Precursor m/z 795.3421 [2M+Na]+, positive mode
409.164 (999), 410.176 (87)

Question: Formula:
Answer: C20H23FN4O3
Question: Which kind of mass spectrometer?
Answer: Bruker timsTOF Pro 2
Question: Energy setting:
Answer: 60 eV
Question: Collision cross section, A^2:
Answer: 280.8
